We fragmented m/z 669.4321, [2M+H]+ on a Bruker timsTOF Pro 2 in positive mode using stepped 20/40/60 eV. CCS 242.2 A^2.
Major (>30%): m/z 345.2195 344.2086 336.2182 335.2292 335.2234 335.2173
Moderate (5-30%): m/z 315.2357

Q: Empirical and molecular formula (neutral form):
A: C16H26N6O2
